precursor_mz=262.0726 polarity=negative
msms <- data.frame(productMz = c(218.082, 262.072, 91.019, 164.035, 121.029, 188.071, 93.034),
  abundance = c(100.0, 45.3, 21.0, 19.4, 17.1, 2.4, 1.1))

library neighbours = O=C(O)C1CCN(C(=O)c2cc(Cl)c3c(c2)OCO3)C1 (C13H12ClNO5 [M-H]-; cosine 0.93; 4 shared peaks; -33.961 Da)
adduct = [M-H]-
formula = C13H13NO5
fragments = 218.082 C12H12NO3-; 164.035 C8H6NO3-; 121.029 C7H5O2-; 91.019 C6H3O-
rdbe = 8
smiles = O=C(O)C1CCN(C(=O)c2ccc3c(c2)OCO3)C1
name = 1-(1,3-dioxaindane-5-carbonyl)pyrrolidine-3-carboxylic acid
instrument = Bruker timsTOF Pro 2
collision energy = stepped 20/40/60 eV
ccs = 176.2
